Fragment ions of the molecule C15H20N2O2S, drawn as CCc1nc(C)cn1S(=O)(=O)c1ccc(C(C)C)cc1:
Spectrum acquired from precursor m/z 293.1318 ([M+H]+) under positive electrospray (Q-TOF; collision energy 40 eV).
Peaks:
> 30 %	91.055 [C7H7+] / 109.077 [C6H9N2+] / 119.086 [C9H11+]
5–30 %	95.061 [C5H7N2+] / 103.055 [C8H7+] / 104.063 [C8H8+] / 117.071 [C9H9+] / 147.093
≤ 5 %	77.039 [C6H5+] / 79.055 [C6H7+] / 93.070 / 115.055 / 137.097
